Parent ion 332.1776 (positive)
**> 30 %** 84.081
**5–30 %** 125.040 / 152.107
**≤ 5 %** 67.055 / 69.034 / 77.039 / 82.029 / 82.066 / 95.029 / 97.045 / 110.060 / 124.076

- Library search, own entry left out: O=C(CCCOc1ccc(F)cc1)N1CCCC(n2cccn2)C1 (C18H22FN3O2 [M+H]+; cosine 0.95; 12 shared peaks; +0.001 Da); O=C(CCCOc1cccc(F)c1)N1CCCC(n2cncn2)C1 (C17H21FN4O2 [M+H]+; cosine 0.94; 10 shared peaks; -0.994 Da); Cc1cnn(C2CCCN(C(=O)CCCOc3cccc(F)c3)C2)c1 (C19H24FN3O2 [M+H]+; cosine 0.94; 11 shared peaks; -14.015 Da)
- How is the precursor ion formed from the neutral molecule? [M+H]+
- From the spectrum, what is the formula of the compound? C18H22FN3O2
- Which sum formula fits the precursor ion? C18H23FN3O2+
- Neutral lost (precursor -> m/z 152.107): C9H9FN2O
- Give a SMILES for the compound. O=C(CCCOc1ccccc1F)N1CCCC(n2cccn2)C1
- Which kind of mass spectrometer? Bruker timsTOF Pro 2
- CE: 60 eV
- CCS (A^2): 168.4
